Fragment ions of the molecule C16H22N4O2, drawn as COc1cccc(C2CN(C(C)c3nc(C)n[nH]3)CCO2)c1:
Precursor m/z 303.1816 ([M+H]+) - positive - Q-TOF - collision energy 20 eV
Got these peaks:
**Tall (over 30%)** 194.1183 303.1826
**Medium (5 to 30%)** 110.0719 153.1142 193.1104 220.1340 242.1295
